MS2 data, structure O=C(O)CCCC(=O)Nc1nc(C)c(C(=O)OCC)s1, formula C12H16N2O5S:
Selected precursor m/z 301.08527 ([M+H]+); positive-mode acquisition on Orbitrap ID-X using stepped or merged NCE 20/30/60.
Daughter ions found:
mz|rel. int.|label
43.01767|0.069|C2H3O+
45.03330|0.059|C2H5O+
73.01026|0.034|
87.04379|0.175|C4H7O2+
141.01148|0.029|C5H5N2OS+
159.02193|0.983|C5H7N2O2S+
185.00117|0.034|C6H5N2O3S+
187.05356|1.000|C7H11N2O2S+
255.04357|0.121|C10H11N2O4S+
283.07496|0.317|C12H15N2O4S+
301.08532|0.328|C12H17N2O5S+
